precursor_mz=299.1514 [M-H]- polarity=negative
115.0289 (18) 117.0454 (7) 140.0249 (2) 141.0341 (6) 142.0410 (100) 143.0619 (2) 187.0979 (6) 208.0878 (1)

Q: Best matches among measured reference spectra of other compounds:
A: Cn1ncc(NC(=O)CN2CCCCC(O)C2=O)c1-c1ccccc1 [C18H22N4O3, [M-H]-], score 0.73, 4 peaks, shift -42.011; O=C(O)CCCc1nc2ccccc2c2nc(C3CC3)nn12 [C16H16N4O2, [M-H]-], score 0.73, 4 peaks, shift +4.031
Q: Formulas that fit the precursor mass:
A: C16H20N4O2 (+0.2 ppm), C8H25ClN8S (-8.2 ppm), C12H16N10 (+9.1 ppm), C12H26ClFN2O3 (-9.7 ppm); 28 CHNOPSFCl formulas within 10 ppm
Q: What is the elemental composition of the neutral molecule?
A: C16H20N4O2
Q: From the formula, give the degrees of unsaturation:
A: 9
Q: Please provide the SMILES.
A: CN(C)c1nc(N2CCCC(C(=O)O)C2)nc2ccccc12
Q: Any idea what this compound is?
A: 1-[4-(dimethylamino)quinazolin-2-yl]piperidine-3-carboxylic acid
Q: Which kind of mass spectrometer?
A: Bruker timsTOF Pro 2
Q: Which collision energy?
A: 60 eV
Q: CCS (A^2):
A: 182.4
